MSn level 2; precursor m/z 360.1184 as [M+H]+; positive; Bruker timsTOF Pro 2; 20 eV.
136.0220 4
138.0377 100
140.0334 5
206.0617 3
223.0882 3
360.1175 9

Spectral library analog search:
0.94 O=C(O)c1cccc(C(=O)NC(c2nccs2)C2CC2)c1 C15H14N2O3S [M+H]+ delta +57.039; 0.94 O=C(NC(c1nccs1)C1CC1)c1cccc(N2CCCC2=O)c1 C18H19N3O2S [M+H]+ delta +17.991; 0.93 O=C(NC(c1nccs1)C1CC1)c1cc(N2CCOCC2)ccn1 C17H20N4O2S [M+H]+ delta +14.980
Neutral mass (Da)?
359.1104
Formulas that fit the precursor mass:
C18H18FN3O2S (+2.1 ppm), C17H20ClF2NO3 (+3.2 ppm), C12H17N5O8 (+9.5 ppm); 93 CHNOPSFCl formulas within 10 ppm
Which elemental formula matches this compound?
C18H18FN3O2S
Peak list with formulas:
138.0377 C7H8NS+; 136.0220 C7H6NS+
Which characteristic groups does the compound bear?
amide; lactam; benzene ring; thiazole; aryl fluoride
Canonical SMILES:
O=C(NC(c1nccs1)C1CC1)c1cc(N2CCCC2=O)ccc1F
What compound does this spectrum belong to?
N-[cyclopropyl(1,3-thiazol-2-yl)methyl]-2-fluoro-5-(2-oxopyrrolidin-1-yl)benzamide
